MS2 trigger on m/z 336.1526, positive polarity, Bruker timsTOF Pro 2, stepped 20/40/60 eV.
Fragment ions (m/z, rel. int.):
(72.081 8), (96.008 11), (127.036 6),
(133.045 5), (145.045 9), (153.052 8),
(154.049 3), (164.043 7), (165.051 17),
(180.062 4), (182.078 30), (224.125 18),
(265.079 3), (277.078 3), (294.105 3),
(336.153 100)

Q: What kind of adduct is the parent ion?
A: [M+H]+
Q: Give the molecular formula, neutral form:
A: C17H19F2N3O2
Q: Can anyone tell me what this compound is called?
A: N-[2-(3,4-difluorophenyl)-1-(propan-2-yl)pyrrolidin-3-yl]-1,2-oxazole-3-carboxamide
Q: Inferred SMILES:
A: C1(NC(=O)c2ccon2)CCN(C(C)C)C1c1ccc(F)c(F)c1
